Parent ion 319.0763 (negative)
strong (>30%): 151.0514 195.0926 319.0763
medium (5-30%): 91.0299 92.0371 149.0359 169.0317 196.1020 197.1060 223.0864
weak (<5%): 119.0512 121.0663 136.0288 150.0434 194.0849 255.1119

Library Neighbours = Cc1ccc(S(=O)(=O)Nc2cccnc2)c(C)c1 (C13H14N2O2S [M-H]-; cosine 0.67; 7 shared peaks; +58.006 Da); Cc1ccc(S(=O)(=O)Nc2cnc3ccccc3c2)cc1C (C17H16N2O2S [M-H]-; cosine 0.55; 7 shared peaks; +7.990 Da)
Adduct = [M-H]-
Formula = C15H16N2O4S
Smiles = COC(=O)c1ccnc(NS(=O)(=O)c2ccc(C)c(C)c2)c1
Instrument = Bruker timsTOF Pro 2
Collision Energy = 40 eV
Ccs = 177.6
